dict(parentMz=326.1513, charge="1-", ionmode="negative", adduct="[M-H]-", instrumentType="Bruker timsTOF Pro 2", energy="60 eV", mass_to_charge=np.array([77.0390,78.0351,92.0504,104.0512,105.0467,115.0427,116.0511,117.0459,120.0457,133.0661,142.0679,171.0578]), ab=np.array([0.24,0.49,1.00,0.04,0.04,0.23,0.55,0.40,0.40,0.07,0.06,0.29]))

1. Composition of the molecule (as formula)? C18H21N3O3
2. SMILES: CCC(NC(=O)c1ccccc1)C(=O)NCc1cccc(CO)n1
